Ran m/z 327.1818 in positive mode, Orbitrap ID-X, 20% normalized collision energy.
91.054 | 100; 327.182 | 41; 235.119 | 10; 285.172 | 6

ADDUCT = [M+H]+
CANDIDATE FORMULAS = C18H22N4O2 (+0.8 ppm), C15H31FO2S2 (-1.3 ppm), C11H22N10S (-1.3 ppm), C13H22F4N4O (+4.7 ppm), C17H27ClN2O2 (-4.9 ppm); 17 CHNOPSFCl formulas within 5 ppm
FORMULA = C18H22N4O2
SMILES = CC(=O)N1CCN(c2nc(C)cc(OCc3ccccc3)n2)CC1
